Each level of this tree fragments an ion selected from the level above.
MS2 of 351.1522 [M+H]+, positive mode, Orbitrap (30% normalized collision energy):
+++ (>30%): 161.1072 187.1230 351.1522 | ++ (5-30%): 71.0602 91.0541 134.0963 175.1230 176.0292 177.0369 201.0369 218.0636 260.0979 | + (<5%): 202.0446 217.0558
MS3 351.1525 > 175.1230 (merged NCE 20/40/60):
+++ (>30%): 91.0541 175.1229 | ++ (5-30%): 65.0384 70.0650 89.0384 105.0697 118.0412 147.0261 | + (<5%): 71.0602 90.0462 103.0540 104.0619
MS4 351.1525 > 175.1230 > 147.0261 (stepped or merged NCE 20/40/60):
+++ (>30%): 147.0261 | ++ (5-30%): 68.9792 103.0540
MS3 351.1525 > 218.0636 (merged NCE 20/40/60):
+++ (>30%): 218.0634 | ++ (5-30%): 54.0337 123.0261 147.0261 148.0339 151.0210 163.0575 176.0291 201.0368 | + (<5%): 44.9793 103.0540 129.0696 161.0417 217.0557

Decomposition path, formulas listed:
C21H23N2OS+ -(C10H8OS)-> C11H15N2+
C21H23N2OS+ -(C9H11N)-> C12H12NOS+
formula	C21H22N2OS
smiles	Cc1ccc2scc(N3CCN(Cc4ccccc4)CC3)c(=O)c2c1
name	3-(4-benzylpiperazin-1-yl)-6-methyl-4H-thiochromen-4-one
